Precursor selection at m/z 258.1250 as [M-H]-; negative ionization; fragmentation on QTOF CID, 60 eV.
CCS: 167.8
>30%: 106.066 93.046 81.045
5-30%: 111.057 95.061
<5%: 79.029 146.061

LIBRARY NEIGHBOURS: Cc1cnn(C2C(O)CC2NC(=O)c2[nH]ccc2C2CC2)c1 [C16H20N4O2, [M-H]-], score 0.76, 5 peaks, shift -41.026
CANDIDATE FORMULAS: C14H17N3O2 (+0.8 ppm), C7H17N9S (-1.9 ppm), C11H18FN3O3 (-3.6 ppm), C8H19F2N3O4 (-8.1 ppm); 12 CHNOPSFCl formulas within 10 ppm
FORMULA: C14H17N3O2
PRECURSOR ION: C14H16N3O2-
FRAGMENTS: 111.057 C5H7N2O-; 106.066 C7H8N-; 95.061 C5H7N2-; 93.046 C5H5N2-; 81.045 C4H5N2-; 79.029 C4H3N2-
SMILES: Cc1cccc(NC(=O)Cn2cc(CCO)cn2)c1
NAME: 2-[4-(2-hydroxyethyl)-1H-pyrazol-1-yl]-N-(3-methylphenyl)acetamide
